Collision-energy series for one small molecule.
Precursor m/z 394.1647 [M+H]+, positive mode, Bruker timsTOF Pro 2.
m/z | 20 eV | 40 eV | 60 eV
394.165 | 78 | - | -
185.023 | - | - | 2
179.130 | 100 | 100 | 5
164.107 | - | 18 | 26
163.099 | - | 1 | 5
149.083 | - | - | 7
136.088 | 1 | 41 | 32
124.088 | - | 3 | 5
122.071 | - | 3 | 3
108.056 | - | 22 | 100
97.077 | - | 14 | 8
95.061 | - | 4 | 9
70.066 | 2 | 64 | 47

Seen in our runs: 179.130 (C9H15N4+) tops the low-energy scan, 108.056 (C5H6N3+) tops the high-energy scan.
Elemental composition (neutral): C18H24ClN5O3. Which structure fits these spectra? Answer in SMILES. c1c(Cl)c(OC)cc(NC(=O)CN2CCN(c3cnn(C)c3)CC2)c1OC.
